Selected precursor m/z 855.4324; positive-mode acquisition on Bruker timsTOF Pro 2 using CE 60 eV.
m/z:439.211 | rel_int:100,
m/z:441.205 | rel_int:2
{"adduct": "[2M+Na]+", "formula": "C25H28N4O2", "fragments": "439.211 C25H28N4NaO2+", "rdbe": "14"}
